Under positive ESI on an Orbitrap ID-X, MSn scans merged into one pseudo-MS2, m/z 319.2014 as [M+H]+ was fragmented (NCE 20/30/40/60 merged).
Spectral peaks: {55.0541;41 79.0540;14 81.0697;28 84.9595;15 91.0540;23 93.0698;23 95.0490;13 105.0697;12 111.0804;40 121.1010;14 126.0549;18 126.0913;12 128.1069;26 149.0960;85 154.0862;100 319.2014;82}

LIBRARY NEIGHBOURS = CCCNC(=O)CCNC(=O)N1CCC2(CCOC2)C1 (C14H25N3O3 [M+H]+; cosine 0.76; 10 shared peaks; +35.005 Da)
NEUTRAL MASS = 318.1943
FORMULA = C18H26N2O3
SMILES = Cc1cc(CCNC(=O)N2CCC3(CCOC3)C2)cc(C)c1O
